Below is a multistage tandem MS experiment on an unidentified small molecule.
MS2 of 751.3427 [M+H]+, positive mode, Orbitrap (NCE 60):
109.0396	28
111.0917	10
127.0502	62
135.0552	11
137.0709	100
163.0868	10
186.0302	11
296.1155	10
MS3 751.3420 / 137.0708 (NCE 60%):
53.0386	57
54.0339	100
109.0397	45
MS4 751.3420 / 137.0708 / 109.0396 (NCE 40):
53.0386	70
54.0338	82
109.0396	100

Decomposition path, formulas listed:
C37H43N12O6+, minus C30H34N10O5 gives C7H9N2O+, minus C2H4 gives C5H5N2O+
Neutral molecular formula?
C37H42N12O6
In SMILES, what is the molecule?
CCn1nc(C)cc1C(=O)Nc1nc2cc(C(N)=O)ccc2n1CC=CCn1c(NC(=O)c2cc(C)nn2CC)nc2cc(C(N)=O)cc(OCCCO)c21
Give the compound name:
STING agonist-3
